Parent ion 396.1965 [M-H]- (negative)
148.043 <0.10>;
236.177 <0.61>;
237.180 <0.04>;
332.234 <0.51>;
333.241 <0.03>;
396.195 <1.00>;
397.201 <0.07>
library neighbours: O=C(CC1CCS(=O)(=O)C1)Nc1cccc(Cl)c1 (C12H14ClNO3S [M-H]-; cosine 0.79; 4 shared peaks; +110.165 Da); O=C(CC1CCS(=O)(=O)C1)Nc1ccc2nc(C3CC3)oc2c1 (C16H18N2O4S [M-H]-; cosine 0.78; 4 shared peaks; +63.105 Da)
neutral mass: 397.2035
formula: C19H31N3O4S
fragments: 148.043 C5H10NO2S-
smiles: O=C(C1CCCN1C(=O)C1CCCC1)N1CC(S(=O)(=O)NC2CCCC2)C1
instrument: Bruker timsTOF Pro 2
collision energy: stepped 20/40/60 eV
ccs: 212.8
